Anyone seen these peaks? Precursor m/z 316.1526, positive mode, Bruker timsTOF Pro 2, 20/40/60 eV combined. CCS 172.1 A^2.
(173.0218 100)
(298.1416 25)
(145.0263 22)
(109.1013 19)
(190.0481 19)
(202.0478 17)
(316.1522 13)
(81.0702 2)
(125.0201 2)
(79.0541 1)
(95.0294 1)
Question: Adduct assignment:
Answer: [M+H]+
Question: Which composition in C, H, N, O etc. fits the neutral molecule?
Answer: C16H20F3NO2
Question: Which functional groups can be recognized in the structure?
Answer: amide, alcohol, benzene ring, aryl fluoride
Question: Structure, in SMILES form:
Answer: O=C(NCC1CCCC(CO)C1)c1cccc(C(F)F)c1F
